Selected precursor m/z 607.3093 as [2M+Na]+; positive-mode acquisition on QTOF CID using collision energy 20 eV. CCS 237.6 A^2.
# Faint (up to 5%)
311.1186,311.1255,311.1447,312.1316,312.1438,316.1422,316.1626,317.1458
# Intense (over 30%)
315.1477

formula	C16H21FN2O2
